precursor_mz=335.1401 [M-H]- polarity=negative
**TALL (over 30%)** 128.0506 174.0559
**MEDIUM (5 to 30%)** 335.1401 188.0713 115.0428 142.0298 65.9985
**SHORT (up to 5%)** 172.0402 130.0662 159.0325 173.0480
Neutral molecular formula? C20H20N2O3. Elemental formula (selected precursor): C20H19N2O3-. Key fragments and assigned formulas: 188.0713 C11H10NO2-, 174.0559 C10H8NO2-, 128.0506 C9H6N-. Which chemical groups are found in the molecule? ester; amide; methoxy; benzene ring; indole. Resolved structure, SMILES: COC(=O)c1cn(CC(=O)Nc2cccc(C)c2C)c2ccccc12. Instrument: Orbitrap ID-X, MSn scans merged into one pseudo-MS2. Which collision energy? merged NCE 20/30/40/60.
